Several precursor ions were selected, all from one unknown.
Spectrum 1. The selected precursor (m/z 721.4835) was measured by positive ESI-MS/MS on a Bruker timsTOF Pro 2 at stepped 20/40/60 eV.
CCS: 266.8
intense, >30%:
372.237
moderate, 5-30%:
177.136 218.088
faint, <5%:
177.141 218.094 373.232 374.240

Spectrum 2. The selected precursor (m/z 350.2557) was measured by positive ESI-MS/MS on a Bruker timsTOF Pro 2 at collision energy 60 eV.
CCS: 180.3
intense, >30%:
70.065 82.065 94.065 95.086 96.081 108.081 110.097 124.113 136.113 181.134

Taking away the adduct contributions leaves 349.2471 from 721.4835 as [2M+Na]+, 349.2484 from 350.2557 as [M+H]+.
Q: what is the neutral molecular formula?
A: C18H31N5O2
Q: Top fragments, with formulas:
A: from the [2M+Na]+ precursor, 372.237 C18H31N5NaO2+, 177.136 C9H18N2Na+
Q: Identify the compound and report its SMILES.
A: CC(C)c1noc(CCCNC(=O)N2CCCC3CN(C)CCC32)n1
